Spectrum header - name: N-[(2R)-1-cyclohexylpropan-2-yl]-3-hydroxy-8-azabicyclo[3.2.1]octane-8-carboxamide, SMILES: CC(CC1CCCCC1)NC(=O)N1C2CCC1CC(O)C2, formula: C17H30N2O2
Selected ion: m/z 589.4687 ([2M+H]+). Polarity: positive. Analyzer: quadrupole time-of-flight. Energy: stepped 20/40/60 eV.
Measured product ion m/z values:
strong (>30%): 295.2388 [C17H31N2O2+]
medium (5-30%): 128.1076 [C7H14NO+]
weak (<5%): 154.0867 [C8H12NO2+]
Collision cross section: 251.4
